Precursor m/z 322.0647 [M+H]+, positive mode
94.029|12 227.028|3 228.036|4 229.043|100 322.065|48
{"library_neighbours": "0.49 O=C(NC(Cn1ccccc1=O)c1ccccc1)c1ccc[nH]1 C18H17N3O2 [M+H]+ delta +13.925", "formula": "C17H11N3O2S", "fragments": "229.043 C12H9N2OS+; 228.036 C12H8N2OS+; 94.029 C5H4NO+", "smiles": "O=c1c2cc(-c3ccccc3)sc2ncn1N=Cc1ccco1", "instrument": "Orbitrap ID-X", "collision_energy": "NCE 20"}
